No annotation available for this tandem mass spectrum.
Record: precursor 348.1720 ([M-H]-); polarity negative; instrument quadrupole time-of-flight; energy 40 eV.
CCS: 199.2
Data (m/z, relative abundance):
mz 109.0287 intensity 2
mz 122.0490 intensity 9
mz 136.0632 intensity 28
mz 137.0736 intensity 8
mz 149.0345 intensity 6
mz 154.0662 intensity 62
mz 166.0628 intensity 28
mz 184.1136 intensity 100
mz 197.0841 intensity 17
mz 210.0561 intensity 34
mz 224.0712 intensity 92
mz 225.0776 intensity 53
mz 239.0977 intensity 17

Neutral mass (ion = [M-H]-): 348.1720 + 1.0073 = 349.1793 Da.
Note: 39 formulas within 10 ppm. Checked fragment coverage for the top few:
C21H23N3O2 +0.7 ppm, 100%
C14H23N9S -1.2 ppm, 98%
C11H21F2N9O2 +1.9 ppm, 86%
C14H20FN9O +5.1 ppm, 96%
Assigned: C21H23N3O2; ppm error +0.7; rings + double bonds 12.
Interpreting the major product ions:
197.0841 C13H11NO-, loss of C8H11N2O
184.1136 C13H14N-, loss of C8H8N2O2
166.0628 C7H8N3O2-, loss of C14H14
154.0662 C11H8N-, loss of C10H14N2O2
136.0632 C7H8N2O-, loss of C14H14NO
Interpreted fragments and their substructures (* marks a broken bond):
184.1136 *N1C2C=C(c3ccccc3)CC1CC2
136.0632 *Nc1c(C)noc1C1CC1
Final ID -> Cc1noc(C2CC2)c1NC(=O)N1C2C=C(c3ccccc3)CC1CC2 | C21H23N3O2
